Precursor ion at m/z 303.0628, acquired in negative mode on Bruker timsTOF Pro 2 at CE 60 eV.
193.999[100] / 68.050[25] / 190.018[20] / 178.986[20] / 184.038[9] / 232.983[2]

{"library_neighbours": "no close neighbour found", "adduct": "[M-H]-", "neutral_mass": "304.0703", "formula": "C12H12ClF3N4", "precursor_ion": "C12H11ClF3N4-", "fragments": "193.999 C7H4ClF3N-; 190.018 C9H5ClN3-; 178.986 C7H3ClF3-", "smiles": "CCn1nncc1CNc1ccc(Cl)c(C(F)(F)F)c1"}
